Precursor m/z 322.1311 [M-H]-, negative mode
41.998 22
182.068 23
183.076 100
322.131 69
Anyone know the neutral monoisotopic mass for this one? 323.1394
State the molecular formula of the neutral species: C14H18FN5O3
Top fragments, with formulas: 41.998 CNO-
Are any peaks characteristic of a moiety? 41.998 = cyanate
Functional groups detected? lactam; urea; piperazine; pyrimidine; aryl fluoride
Give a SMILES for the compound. O=C(NC1CCOCC1)N1CCN(c2ncc(F)cn2)C(=O)C1
Instrument: Orbitrap ID-X
CE: merged NCE 20/30/60
